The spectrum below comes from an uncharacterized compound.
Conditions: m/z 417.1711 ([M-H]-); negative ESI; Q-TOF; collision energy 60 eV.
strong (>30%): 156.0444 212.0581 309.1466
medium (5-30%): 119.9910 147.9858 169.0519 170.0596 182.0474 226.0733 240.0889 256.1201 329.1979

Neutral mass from [M-H]-: 417.1711 + 1.0073 = 418.1784 Da.
Searched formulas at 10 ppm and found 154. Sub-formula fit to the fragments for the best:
C18H28ClFN4O4 +0.2 ppm, 94%
C17H28F2N6S2 -0.3 ppm, 92%
C17H28FN4O5P +0.6 ppm, 97%
C19H26N6O3S -0.8 ppm, 100%
Most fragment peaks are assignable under C19H26N6O3S, so it is kept (-0.8 ppm, RDBE 10).
Explained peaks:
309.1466 C16H17N6O-, loss of C3H8O2S
256.1201 C13H14N5O-, loss of C6H11NO2S
169.0519 C9H5N4-, loss of C10H20N2O3S
Note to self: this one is CN1CCC(N(CC(C)C)C(=O)c2ccc3c(c2)S(=O)(=O)Nc2ncnn2-3)CC1, C19H26N6O3S.
